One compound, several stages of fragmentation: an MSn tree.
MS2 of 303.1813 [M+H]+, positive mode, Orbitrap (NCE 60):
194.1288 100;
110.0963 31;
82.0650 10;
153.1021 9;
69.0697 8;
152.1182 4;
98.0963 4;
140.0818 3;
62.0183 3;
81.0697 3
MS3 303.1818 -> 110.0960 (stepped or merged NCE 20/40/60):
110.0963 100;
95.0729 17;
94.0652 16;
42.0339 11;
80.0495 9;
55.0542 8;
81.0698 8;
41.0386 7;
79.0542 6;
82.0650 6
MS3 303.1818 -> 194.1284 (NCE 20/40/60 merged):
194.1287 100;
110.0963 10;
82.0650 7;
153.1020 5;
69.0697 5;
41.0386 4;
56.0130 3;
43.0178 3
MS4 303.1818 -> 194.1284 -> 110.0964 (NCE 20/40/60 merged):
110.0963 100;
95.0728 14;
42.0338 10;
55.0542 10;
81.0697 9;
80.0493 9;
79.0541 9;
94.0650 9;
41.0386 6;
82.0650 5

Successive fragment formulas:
C16H23N4O2+ -(C9H11N3O2)-> C7H12N+
C16H23N4O2+ -(C6H7NO)-> C10H16N3O+ -(C3H4N2O)-> C7H12N+
Q: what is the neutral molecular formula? C16H22N4O2
Suggested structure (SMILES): Cc1nc(CN2CCC(COc3ccncc3C)CC2)no1
Exam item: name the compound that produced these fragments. 3-methyl-4-({1-[(5-methyl-1,2,4-oxadiazol-3-yl)methyl]piperidin-4-yl}methoxy)pyridine
